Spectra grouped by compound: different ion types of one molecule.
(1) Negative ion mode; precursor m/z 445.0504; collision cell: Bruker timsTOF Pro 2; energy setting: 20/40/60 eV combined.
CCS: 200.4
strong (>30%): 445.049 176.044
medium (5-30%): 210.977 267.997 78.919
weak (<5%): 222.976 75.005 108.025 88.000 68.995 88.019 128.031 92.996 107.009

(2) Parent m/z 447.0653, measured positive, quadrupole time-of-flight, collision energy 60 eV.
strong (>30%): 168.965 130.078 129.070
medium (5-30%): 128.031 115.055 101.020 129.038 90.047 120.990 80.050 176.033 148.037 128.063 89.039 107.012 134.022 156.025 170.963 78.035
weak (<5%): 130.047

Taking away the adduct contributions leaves 446.0577 from 445.0504 as [M-H]-; 446.0580 from 447.0653 as [M+H]+.
Formula: C17H18BrF3N4O2
Fragments: from the [M+H]+ precursor, 168.965 C7H6Br+, 129.070 C10H9+, 115.055 C9H7+
Smiles: O=C(NCC(CO)Cc1ccc(Br)cc1)c1nnn(C2CC2)c1C(F)(F)F
